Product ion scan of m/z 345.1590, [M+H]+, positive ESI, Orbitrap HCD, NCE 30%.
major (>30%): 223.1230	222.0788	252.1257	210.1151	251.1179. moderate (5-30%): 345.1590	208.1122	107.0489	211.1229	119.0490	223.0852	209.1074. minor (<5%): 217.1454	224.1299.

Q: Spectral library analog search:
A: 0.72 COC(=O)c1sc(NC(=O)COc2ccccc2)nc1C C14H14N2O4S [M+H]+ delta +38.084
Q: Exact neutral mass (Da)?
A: 344.1525
Q: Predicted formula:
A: C22H20N2O2
Q: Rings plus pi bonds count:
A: 14
Q: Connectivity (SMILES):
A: c12ccccc1n(CC)c1ccc(NC(=O)COc3ccccc3)cc21
